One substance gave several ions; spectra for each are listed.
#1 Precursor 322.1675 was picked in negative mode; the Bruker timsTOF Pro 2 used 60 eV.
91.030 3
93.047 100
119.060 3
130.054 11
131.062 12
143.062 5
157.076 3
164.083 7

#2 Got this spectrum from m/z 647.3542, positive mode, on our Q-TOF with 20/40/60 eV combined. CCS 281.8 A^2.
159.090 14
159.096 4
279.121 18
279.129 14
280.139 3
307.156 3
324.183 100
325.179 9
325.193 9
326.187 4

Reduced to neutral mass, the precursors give 323.1748 from 322.1675 as [M-H]-, 323.1735 from 647.3542 as [2M+H]+.
1. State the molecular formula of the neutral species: C18H21N5O
2. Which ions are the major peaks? from the [M-H]- precursor, 164.083 C8H10N3O-, 143.062 C9H7N2-, 131.062 C8H7N2-, 130.054 C8H6N2-, 93.047 C5H5N2-
3. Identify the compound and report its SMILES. CCNC(=O)c1ccc(NCCCc2nc3ccccc3[nH]2)nc1
